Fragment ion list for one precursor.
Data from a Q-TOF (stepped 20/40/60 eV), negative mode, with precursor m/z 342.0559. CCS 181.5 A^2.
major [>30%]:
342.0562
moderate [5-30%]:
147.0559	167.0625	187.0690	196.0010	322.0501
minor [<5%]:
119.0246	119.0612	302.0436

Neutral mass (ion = [M-H]-): 342.0559 + 1.0073 = 343.0632 Da.
Mass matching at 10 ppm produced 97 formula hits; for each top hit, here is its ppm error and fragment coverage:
C11H16F2NO7P -0.2 ppm, 93%
C8H15ClFN7O3S +0.6 ppm, 97%
C13H14FN3O5S -1.9 ppm, 97%
C14H15F2N3OS2 +2.1 ppm, 100%
C11H8F3N7O3 -2.6 ppm, 97%
Fragments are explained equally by C14H15F2N3OS2 and C11H8F3N7O3; identified formula C14H15F2N3OS2 (+2.1 ppm, RDBE 8).
Going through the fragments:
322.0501 C14H13FN3OS2-, loss of hydrogen fluoride (FH)
302.0436 C14H12N3OS2-, loss of F2H2
196.0010 C7H6N3S2-, loss of C7H8F2O
Assign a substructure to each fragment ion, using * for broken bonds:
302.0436 *C1(*)CCCC1CC(=O)Nc1nc(-c2sccc2C)ns1
196.0010 *Nc1nc(-c2sccc2C)ns1
Annotation: Cc1ccsc1-c1nsc(NC(=O)CC2CCCC2(F)F)n1, C14H15F2N3OS2
